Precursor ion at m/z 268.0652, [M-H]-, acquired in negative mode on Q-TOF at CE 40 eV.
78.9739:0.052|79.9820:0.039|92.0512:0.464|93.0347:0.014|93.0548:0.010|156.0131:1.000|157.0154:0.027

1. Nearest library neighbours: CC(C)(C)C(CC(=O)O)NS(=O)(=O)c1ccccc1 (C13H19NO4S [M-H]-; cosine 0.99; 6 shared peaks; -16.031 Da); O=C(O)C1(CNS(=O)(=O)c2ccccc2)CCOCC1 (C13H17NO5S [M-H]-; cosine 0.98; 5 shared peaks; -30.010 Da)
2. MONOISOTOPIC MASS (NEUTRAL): 269.0722
3. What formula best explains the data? C12H15NO4S
4. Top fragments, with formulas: 156.0131 C6H6NO2S-, 92.0512 C6H6N-, 79.9820 H2NO2S-, 78.9739 HNO2S-
5. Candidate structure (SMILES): N(C1(CC(=O)O)CCC1)S(=O)(=O)c1ccccc1
